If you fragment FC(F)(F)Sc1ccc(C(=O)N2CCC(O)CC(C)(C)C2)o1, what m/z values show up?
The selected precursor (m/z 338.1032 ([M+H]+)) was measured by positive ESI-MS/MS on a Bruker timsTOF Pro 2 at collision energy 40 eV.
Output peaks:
> 30 %: 138.983 [C4H2F3S+]; 194.973 [C6H2F3O2S+]
5–30 %: 109.102 [C8H13+]
≤ 5 %: 67.055 [C5H7+]; 211.999 [C6H5F3NO2S+]; 320.093 [C14H17F3NO2S+]
